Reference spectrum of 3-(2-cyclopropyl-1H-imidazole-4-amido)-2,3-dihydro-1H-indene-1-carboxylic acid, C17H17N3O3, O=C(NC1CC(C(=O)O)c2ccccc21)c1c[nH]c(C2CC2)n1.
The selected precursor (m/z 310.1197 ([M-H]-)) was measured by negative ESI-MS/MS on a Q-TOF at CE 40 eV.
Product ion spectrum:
106.0536 81 C6H6N2-
107.0615 999 C6H7N2-
115.0548 21 C9H7-
130.0664 36 C9H8N-
150.0676 226 C7H8N3O-
266.1288 174 C16H16N3O-
